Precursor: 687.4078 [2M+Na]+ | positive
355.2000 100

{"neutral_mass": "332.2100", "formula": "C19H28N2O3", "fragments": "355.2000 C19H28N2NaO3+", "instrument": "Bruker timsTOF Pro 2", "collision_energy": "20 eV", "ccs": "256.4"}
